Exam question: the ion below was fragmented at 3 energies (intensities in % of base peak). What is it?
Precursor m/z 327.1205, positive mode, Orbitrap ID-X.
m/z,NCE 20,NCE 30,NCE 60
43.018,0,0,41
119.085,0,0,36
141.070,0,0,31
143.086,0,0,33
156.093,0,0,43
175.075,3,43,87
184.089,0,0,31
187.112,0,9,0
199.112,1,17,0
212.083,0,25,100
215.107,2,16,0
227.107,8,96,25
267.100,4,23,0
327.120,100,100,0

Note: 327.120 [C17H20NaO5+] is the top peak at low CE, replaced by 212.083 [C14H12O2+] once the energy is high.
{"adduct": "[M+Na]+", "fragments": "267.100 C15H16NaO3+; 227.107 C15H15O2+; 215.107 C14H15O2+; 212.083 C14H12O2+; 199.112 C14H15O+; 184.089 C13H12O+; 175.075 C11H11O2+; 143.086 C11H11+", "formula": "C17H20O5", "smiles": "CC(=O)OC1c2c(C)coc2C(=O)C23OC2CCC(C)C13C", "reported_from": "Senecio lopezii, Kleinia grandiflora, Euryops linifolius"}
